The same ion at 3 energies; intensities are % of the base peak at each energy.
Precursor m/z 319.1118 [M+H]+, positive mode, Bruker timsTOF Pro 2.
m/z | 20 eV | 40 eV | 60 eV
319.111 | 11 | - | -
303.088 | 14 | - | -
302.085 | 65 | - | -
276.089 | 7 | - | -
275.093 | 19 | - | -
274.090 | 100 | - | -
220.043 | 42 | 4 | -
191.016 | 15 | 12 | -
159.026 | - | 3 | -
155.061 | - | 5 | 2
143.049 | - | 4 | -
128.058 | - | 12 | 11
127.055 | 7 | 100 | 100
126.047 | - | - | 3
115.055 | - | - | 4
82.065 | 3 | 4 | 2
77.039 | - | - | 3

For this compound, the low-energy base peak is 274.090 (C15H16NO2S+) and the high-energy base peak is 127.055 (C10H7+).
Question: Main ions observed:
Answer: 302.085 C16H16NO3S+, 274.090 C15H16NO2S+, 220.043 C11H10NO2S+, 191.016 C10H7O2S+, 127.055 C10H7+
Question: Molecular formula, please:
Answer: C16H18N2O3S
Question: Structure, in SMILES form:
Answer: C1CN(S(=O)(=O)c2cccc3ccccc23)CCC1C(N)=O
